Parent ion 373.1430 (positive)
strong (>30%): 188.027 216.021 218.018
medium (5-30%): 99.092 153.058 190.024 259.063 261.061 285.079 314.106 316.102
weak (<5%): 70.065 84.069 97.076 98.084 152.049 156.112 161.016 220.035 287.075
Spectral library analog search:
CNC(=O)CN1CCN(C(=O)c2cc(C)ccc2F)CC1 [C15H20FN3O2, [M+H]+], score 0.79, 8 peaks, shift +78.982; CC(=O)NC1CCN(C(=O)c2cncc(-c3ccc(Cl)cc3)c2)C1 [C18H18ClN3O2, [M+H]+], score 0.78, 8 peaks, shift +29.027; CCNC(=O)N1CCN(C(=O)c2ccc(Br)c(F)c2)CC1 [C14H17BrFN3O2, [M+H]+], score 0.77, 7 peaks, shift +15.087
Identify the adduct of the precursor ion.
[M+H]+
Neutral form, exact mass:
372.1353
Which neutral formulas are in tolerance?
C16H24N2O6S (+0.6 ppm), C19H21ClN4O2 (+1.1 ppm), C10H22F5N4O3P (+2.0 ppm), C15H27F2O4PS (+5.8 ppm), C16H22ClF5N2 (-9.3 ppm); 105 CHNOPSFCl formulas within 10 ppm
Which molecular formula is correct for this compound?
C19H21ClN4O2
Candidate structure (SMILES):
CNC(=O)CN1CCN(C(=O)c2cncc(-c3ccc(Cl)cc3)c2)CC1
Which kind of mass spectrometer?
Bruker timsTOF Pro 2
CE:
40 eV
CCS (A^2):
204.1
